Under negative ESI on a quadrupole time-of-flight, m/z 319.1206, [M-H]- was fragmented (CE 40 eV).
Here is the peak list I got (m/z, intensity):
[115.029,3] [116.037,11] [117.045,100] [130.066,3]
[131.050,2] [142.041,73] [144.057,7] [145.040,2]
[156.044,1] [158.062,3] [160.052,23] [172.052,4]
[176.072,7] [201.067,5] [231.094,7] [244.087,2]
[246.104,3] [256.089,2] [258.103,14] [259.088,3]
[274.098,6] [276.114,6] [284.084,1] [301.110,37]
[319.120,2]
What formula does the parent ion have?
C18H15N4O2-
Fragment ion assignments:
301.110 C18H13N4O-; 142.041 C8H4N3-; 117.045 C7H5N2-
Determine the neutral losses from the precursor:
H2O (water) to 301.110
What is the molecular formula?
C18H16N4O2
Connectivity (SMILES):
NC(=O)C1Cc2ccccc2CN1C(=O)c1ccc2cc[nH]c2n1
